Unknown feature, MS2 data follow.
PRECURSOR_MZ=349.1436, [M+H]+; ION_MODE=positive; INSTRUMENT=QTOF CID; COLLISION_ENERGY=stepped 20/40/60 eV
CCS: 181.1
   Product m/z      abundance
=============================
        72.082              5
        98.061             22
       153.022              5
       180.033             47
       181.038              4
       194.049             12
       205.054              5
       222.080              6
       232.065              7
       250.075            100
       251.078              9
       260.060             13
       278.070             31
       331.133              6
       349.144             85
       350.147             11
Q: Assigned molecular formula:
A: C17H21ClN4O2
Q: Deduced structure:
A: Cc1c(Cl)cnc(N2CCCC(O)(C(=O)N3CCCC3)C2)c1C#N
